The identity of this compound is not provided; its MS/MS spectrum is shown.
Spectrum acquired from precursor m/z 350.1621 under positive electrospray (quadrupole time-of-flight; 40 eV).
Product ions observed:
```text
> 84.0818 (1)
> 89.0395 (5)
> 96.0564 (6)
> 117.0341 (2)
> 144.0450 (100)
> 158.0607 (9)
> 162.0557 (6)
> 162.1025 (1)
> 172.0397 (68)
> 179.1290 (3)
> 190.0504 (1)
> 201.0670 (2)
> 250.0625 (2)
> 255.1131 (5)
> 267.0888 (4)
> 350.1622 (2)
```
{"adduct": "[M+H]+", "formula": "C19H19N5O2", "name": "3-{4-[(pyridazin-3-yl)amino]piperidine-1-carbonyl}-1,2-dihydroisoquinolin-1-one", "smiles": "O=C(c1cc2ccccc2c(=O)[nH]1)N1CCC(Nc2cccnn2)CC1"}
